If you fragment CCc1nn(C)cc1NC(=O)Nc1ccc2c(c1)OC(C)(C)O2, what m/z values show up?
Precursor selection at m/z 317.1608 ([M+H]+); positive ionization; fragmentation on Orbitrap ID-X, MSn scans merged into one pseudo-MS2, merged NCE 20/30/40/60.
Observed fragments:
m/z	Rel. Int.
42.0339	0.119
53.0386	0.213
54.0338	0.057
55.0291	0.170
56.0131	0.041
56.0494	0.088
69.0447	0.236
80.0494	0.716
81.0447	0.105
82.0525	0.056
95.0603	0.080
108.0443	0.415
109.0521	0.135
109.0760	0.056
122.0348	0.050
124.0504	0.773
126.1026	0.224
152.0818	1.000
166.0863	0.343
317.1611	0.130
